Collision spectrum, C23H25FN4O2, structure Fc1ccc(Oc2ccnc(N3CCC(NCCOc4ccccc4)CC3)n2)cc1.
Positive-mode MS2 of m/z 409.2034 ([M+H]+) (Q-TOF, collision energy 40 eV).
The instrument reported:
160.087: 0.023 C9H10N3+; 189.047: 0.059 C10H6FN2O+; 203.098: 0.034; 218.073: 1.000 C11H9FN3O+; 244.089: 0.199 C13H11FN3O+; 272.120: 0.762 C15H15FN3O+
CCS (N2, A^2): 194.8
